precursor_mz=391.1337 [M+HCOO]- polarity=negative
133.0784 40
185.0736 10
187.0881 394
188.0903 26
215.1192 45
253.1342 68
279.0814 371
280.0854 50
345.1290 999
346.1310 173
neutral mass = 346.1351
formula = C18H22N2O3S
rdbe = 9
groups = amide; aniline nitrogen; sulfonamide; benzene ring
name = N-[3-(1,1-dioxo-1lambda6,2-thiazolidin-2-yl)-4-methylphenyl]bicyclo[2.2.1]hept-5-ene-2-carboxamide
smiles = Cc1ccc(NC(=O)C2CC3C=CC2C3)cc1N1CCCS1(=O)=O
instrument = Bruker timsTOF Pro 2
collision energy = 20/40/60 eV combined
ccs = 194.3
